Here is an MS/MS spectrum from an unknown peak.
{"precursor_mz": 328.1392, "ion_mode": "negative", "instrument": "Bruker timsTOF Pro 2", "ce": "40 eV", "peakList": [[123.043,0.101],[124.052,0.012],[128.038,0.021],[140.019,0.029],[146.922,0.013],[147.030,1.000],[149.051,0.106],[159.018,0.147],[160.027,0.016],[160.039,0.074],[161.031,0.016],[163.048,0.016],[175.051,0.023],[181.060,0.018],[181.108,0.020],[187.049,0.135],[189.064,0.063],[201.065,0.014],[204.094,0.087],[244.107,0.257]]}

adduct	[M-H]-
fragments	244.107 C11H13F3N3-, 204.094 C11H11FN3-, 189.064 C8H8F3N2-, 187.049 C8H6F3N2-, 160.039 C7H5F3N-, 159.018 C6H2F3N2-, 149.051 C8H6FN2-
formula	C14H18F3N5O
smiles	Cc1noc(C2CN(Cc3ccc(C(F)(F)F)[nH]3)CCN2C)n1
